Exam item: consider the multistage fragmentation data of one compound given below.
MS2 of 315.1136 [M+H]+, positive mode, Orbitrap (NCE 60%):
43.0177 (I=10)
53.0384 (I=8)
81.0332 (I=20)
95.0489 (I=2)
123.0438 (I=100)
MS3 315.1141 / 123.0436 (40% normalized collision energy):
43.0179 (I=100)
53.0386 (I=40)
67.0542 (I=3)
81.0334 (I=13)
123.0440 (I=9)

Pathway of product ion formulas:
C17H16FN2O3+, minus C10H9FN2O gives C7H7O2+
formula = C17H15FN2O3
smiles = Cc1cc(C(=O)NCc2cc(-c3ccc(F)cc3)on2)c(C)o1
